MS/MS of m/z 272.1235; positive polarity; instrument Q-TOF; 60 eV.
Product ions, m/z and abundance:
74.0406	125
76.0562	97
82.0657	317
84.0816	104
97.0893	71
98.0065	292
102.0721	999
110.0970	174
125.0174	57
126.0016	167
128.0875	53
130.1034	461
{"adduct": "[M+H]+", "formula": "C12H18FN3OS", "smiles": "Cc1cc(C(=O)NC2CCCN(CCF)C2)ns1"}
